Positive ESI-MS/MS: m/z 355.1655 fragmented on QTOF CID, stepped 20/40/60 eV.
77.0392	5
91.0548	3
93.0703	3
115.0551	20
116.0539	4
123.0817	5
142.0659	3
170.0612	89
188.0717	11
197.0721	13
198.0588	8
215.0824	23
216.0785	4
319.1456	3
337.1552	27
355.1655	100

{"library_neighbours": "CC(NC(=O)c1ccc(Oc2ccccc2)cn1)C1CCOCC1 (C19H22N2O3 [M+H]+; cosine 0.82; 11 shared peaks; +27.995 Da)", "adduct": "[M+H]+", "candidate_formulas": "C20H22N2O4 (+0.8 ppm), C13H22N8O2S (-1.2 ppm), C16H29F2O2PS (-3.3 ppm), C12H27ClN6O2S (-6.4 ppm); 65 CHNOPSFCl formulas within 10 ppm", "formula": "C20H22N2O4", "precursor_ion": "C20H23N2O4+", "fragments": "337.1552 C20H21N2O3+; 215.0824 C12H11N2O2+; 197.0721 C12H9N2O+; 188.0717 C11H10NO2+; 170.0612 C11H8NO+", "groups": "amide, alcohol, benzene ring, pyridine", "smiles": "c1(Oc2ccccc2)ccnc(C(=O)NC2CC(O)C23CCOCC3)c1"}
